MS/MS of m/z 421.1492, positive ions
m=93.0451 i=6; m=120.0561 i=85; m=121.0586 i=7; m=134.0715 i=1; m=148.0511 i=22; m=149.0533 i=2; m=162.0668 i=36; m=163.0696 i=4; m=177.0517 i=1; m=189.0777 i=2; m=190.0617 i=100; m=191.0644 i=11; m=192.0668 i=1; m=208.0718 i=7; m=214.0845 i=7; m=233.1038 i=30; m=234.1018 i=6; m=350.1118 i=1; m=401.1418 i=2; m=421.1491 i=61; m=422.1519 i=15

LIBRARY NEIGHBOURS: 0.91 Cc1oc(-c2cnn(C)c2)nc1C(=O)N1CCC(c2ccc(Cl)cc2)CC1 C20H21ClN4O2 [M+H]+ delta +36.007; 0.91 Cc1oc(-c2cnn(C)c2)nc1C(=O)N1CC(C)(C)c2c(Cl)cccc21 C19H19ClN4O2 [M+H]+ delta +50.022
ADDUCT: [M+H]+
FORMULA: C20H19F3N4O3
FRAGMENTS: 233.1038 C11H13N4O2+, 190.0617 C9H8N3O2+, 120.0561 C6H6N3+
GROUPS: amide, benzene ring, morpholine, pyrazole, trifluoromethyl
SMILES: O=C(c1nc(-c2cnn(C)c2)oc1C)N1CCOC(c2ccc(C(F)(F)F)cc2)C1
NAME: 4-[5-methyl-2-(1-methyl-1H-pyrazol-4-yl)-1,3-oxazole-4-carbonyl]-2-[4-(trifluoromethyl)phenyl]morpholine
INSTRUMENT: Bruker timsTOF Pro 2
COLLISION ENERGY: stepped 20/40/60 eV
CCS: 198.1
